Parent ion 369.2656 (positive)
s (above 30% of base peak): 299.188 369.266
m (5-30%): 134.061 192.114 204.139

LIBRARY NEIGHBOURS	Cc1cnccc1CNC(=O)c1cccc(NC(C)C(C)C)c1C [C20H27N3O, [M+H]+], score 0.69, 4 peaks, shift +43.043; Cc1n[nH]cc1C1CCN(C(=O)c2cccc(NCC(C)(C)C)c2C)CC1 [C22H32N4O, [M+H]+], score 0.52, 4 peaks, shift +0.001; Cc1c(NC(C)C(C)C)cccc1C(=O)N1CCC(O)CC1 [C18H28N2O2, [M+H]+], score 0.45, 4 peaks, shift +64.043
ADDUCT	[M+H]+
NEUTRAL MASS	368.2576
FORMULA	C22H32N4O
FRAGMENTS	299.188 C17H23N4O+, 204.139 C13H18NO+, 192.114 C10H14N3O+, 134.061 C8H8NO+
SMILES	Cc1c(NC(C)C(C)C)cccc1C(=O)N1CCC(c2cnn(C)c2)CC1
INSTRUMENT	Bruker timsTOF Pro 2
COLLISION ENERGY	20 eV
CCS	203.7
